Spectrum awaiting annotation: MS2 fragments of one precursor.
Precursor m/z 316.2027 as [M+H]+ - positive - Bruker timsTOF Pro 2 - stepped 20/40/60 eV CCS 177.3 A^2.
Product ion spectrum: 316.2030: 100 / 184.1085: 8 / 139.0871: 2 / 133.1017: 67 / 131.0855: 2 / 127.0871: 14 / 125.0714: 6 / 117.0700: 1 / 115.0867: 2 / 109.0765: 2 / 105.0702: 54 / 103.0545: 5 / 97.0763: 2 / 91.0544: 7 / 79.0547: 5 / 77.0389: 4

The [M+H]+ assignment implies a neutral mass of 316.2027 - 1.0073 = 315.1954 Da.
There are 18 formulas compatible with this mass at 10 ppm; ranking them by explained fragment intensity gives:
C18H25N3O2 +2.4 ppm, 99%
C15H26FN3O3 -1.3 ppm, 97%
C11H22FN9O +7.3 ppm, 96%
Most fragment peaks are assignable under C18H25N3O2, so it is kept (+2.4 ppm, RDBE 8).
Product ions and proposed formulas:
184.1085 C8H14N3O2+, loss of C10H12
133.1017 C10H13+, loss of C8H13N3O2
127.0871 C6H11N2O+, loss of C12H15NO
125.0714 C6H9N2O+, loss of C12H17NO
105.0702 C8H9+, loss of C10H17N3O2
103.0545 C8H7+, loss of C10H19N3O2
91.0544 C7H7+, loss of C11H19N3O2; benzyl/tropylium
79.0547 C6H7+, loss of C12H19N3O2
77.0389 C6H5+, loss of C12H21N3O2; phenyl
Substructures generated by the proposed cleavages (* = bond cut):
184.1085 *NC(=O)COc1c(C)nn(C)c1C
133.1017 *C(C)c1ccc(CC)cc1
127.0871 *Oc1c(C)nn(C)c1C
125.0714 *Oc1c(C)nn(C)c1C
Formula C18H25N3O2 - structure CCc1ccc(C(C)NC(=O)COc2c(C)nn(C)c2C)cc1.
